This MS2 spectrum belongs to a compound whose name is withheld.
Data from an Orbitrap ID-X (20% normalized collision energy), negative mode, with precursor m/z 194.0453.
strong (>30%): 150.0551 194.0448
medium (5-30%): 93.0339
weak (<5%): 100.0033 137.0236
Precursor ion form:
[M-H]-
Give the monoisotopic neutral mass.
195.0532
Best-matching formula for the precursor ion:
C9H8NO4-
Assign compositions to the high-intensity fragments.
150.0551 C8H8NO2-, 93.0339 C6H5O-
Assign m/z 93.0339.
C6H5O-
What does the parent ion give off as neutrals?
CO2 (carbon dioxide) to 150.0551
What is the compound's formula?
C9H9NO4
Unsaturation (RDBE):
6
Chemotaxonomic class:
Organic acids and derivatives / Carboxylic acids and derivatives
Which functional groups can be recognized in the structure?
carboxylic acid; amide; phenol; benzene ring
Translate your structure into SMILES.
O=C(O)CNC(=O)c1ccccc1O
Identify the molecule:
Salicyluric acid
